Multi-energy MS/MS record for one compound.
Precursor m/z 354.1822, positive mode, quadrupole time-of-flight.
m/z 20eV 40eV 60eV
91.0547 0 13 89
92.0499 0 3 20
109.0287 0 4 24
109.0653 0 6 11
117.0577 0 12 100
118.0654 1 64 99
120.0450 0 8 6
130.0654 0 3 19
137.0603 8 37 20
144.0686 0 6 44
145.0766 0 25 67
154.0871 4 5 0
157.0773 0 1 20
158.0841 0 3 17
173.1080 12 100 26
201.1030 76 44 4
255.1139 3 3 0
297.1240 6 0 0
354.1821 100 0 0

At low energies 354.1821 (C20H24N3O3+) dominates the spectrum; 117.0577 (C8H7N+) does so at high energies.
In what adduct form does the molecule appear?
[M+H]+
Neutral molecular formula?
C20H23N3O3
Best-matching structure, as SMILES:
CC(C)c1ccoc1C(=O)NC1CC(=O)N(C2CC2)C1c1cccnc1
